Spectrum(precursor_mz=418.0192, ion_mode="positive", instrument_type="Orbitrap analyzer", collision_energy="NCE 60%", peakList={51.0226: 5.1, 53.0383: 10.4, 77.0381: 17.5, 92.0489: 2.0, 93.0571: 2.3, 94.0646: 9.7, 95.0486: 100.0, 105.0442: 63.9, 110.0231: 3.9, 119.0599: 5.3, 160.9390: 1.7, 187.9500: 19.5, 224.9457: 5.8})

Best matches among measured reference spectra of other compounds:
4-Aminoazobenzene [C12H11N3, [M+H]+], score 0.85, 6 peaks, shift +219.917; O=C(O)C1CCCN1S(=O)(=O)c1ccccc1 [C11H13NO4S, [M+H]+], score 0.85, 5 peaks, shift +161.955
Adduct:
[M+H]+
State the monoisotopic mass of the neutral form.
417.0124
Which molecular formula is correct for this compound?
C18H13BrFN3O3
MS2 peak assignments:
187.9500 C6H4BrFN+; 110.0231 C5H4NO2+; 77.0381 C6H5+
Structural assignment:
COc1cc(=O)n(-c2ccccc2)nc1C(=O)Nc1ccc(Br)cc1F
Which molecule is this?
N-(4-bromo-2-fluorophenyl)-4-methoxy-6-oxo-1-phenyl-1,6-dihydropyridazine-3-carboxamide
